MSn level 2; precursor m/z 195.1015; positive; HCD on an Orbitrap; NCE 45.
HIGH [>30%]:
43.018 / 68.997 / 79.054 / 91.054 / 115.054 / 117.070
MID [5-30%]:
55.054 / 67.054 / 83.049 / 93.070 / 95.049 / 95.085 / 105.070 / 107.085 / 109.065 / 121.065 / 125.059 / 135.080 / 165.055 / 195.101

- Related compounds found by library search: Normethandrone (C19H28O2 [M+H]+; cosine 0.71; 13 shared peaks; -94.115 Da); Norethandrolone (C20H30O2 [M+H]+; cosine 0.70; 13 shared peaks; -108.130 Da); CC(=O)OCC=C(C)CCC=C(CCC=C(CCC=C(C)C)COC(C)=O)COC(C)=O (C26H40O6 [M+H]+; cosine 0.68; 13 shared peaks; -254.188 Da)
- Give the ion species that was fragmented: [M+H]+
- Which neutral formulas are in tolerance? C11H14O3 (-0.4 ppm), C9H16F2S (+0.8 ppm), C6H15ClN4O (+4.0 ppm), C5H15N4O2P (+5.0 ppm)
- Suggest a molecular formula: C11H14O3
- Can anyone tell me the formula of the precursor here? C11H15O3+
- Fragmentation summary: 117.070 C9H9+; 115.054 C9H7+; 93.070 C7H9+; 91.054 C7H7+; 83.049 C5H7O+
- Chemical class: Pyranones and derivatives
- Give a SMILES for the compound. CCC=Cc1c(OC)cc(=O)oc1C
